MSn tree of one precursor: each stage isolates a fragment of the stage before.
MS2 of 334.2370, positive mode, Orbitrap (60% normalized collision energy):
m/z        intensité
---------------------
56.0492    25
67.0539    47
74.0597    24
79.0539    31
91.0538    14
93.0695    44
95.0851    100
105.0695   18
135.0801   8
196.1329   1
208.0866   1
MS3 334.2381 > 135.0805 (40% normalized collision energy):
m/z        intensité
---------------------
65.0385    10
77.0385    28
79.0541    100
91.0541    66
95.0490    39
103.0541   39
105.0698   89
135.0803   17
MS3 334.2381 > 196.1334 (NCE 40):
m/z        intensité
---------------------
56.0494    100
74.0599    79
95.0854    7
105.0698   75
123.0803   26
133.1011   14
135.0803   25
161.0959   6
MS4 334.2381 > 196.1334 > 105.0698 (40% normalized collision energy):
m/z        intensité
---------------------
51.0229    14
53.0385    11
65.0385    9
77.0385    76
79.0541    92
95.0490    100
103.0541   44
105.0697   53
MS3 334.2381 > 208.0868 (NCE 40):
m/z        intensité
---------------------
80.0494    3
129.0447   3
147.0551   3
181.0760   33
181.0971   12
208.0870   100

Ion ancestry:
C20H32NO3+ -(C11H21NO2)-> C9H11O+
C20H32NO3+ -(C9H14O)-> C11H18NO2+ -(C3H9NO2)-> C8H9+
ADDUCT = [M+H]+
FORMULA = C20H31NO3
SMILES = Cc1cccc(C)c1OCC(O)CNC1CCCC12CCOCC2
